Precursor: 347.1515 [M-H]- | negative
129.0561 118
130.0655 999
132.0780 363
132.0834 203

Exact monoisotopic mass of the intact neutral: 348.1586. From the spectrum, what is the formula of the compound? C20H20N4O2. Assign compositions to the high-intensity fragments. 132.0834 C9H10N-, 130.0655 C9H8N-. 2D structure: N#CCCN(Cc1ccccn1)C(=O)C(=O)Nc1ccc2c(c1)CCC2. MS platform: Bruker timsTOF Pro 2. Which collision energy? 60 eV. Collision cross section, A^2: 212.1.
